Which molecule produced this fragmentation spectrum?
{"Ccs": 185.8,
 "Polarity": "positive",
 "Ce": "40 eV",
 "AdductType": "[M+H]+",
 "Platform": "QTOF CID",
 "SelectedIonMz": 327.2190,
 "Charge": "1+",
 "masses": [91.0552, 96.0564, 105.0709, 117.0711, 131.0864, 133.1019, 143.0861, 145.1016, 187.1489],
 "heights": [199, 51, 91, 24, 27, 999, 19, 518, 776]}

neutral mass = 326.2107
precursor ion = C19H27N4O+
fragments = 187.1489 C14H19+, 145.1016 C11H13+, 133.1019 C10H13+, 105.0709 C8H9+, 96.0564 C4H6N3+, 91.0552 C7H7+
diagnostic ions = 91.0552 = benzyl/tropylium
formula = C19H26N4O
rdbe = 9
groups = amide, benzene ring
smiles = CC(C)c1ccc(C2(C(=O)NC(C)c3nc[nH]n3)CCCC2)cc1
